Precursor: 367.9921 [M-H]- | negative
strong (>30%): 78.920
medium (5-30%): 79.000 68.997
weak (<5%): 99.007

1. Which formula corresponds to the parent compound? C13H12BrF4NO2
2. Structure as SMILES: N(C(=O)COCC(F)(F)F)C1CC1c1ccc(Br)c(F)c1
3. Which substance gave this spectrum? N-[(1R,2S)-2-(4-bromo-3-fluorophenyl)cyclopropyl]-2-(2,2,2-trifluoroethoxy)acetamide
4. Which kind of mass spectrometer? Bruker timsTOF Pro 2
5. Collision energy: 60 eV
6. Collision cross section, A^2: 172.8
